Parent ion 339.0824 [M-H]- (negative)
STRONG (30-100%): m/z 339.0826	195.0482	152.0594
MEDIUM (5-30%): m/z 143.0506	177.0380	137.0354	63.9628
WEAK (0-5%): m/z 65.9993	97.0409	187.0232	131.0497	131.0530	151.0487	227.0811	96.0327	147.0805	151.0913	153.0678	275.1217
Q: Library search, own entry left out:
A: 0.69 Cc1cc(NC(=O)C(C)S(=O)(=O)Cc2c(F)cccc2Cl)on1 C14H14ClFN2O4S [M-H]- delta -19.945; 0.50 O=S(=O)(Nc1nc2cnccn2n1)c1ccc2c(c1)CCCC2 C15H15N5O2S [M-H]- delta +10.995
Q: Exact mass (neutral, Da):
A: 340.0893
Q: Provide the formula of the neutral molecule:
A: C15H17FN2O4S
Q: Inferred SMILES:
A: Cc1cc(NC(=O)C(C)S(=O)(=O)C(C)c2ccccc2F)on1
Q: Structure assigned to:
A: 2-[1-(2-fluorophenyl)ethanesulfonyl]-N-(3-methyl-1,2-oxazol-5-yl)propanamide
Q: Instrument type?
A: Bruker timsTOF Pro 2
Q: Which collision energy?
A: stepped 20/40/60 eV
Q: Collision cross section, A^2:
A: 176.4
